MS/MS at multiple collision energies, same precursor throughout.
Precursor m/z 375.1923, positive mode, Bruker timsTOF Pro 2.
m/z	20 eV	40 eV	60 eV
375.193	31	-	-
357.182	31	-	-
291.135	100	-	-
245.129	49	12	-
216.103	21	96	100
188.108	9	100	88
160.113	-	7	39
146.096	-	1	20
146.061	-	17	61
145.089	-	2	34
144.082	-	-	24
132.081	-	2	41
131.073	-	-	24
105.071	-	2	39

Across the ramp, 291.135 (C15H19N2O4+) is the base peak at the low end and 216.103 (C13H14NO2+) at the high end.
{"adduct": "[M+H]+", "formula": "C20H26N2O5", "smiles": "Cc1ccc(N2CCC(C(=O)N(CC(=O)O)C3CCOCC3)C2=O)cc1C", "name": "2-{1-[1-(3,4-dimethylphenyl)-2-oxopyrrolidin-3-yl]-N-(oxan-4-yl)formamido}acetic acid"}
